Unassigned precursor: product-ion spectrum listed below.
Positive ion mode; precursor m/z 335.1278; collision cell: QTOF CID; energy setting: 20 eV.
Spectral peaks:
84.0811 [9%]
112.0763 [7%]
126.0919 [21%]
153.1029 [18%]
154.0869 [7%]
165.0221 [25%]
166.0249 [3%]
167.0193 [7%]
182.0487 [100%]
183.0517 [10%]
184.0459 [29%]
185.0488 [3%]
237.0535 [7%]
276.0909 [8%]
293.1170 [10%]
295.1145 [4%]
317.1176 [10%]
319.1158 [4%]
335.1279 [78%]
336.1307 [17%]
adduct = [M+H]+
formula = C16H19ClN4O2
smiles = N(Cc1nc2cc(Cl)ccc2[nH]1)C(=O)C(CC(=C)C)NC(C)=O
